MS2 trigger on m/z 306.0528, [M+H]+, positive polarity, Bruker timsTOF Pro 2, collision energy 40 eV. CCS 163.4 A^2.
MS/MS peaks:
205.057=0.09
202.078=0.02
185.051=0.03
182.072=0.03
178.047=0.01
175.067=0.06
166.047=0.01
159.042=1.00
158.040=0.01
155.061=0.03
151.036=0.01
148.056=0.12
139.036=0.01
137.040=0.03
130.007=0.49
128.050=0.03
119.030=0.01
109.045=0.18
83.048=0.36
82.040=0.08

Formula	C11H10F3N3O2S
Smiles	O=S(=O)(Cc1ccccc1C(F)(F)F)Nc1cn[nH]c1
